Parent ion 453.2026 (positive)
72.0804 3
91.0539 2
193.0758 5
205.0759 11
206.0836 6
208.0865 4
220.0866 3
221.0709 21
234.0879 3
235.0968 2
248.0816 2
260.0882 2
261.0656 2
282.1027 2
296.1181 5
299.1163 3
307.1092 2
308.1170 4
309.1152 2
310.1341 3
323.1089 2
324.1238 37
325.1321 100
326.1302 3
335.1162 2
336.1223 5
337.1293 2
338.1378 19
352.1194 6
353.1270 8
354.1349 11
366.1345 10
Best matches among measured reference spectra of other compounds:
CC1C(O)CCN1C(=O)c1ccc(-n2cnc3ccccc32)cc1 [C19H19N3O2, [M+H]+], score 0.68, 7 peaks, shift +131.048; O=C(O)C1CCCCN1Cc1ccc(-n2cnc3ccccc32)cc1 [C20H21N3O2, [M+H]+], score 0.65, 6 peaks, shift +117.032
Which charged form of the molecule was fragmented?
[M+H]+
Formulas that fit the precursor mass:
C26H24N6O2 (-1.7 ppm), C15H34F2N4O5S2 (+3.2 ppm), C19H34F5O2PS (+3.5 ppm); 108 CHNOPSFCl formulas within 5 ppm
What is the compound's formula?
C26H24N6O2
Note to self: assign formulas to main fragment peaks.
366.1345 C22H16N5O+, 354.1349 C21H16N5O+, 352.1194 C21H14N5O+, 324.1238 C20H14N5+, 221.0709 C14H9N2O+, 206.0836 C14H10N2+, 205.0759 C14H9N2+, 193.0758 C13H9N2+
Compound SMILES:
CC(C)NC(=O)COc1cccc(-c2nc(Nc3ccc4[nH]ncc4c3)c3ccccc3n2)c1
Instrument:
Orbitrap ID-X
Which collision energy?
NCE 60%
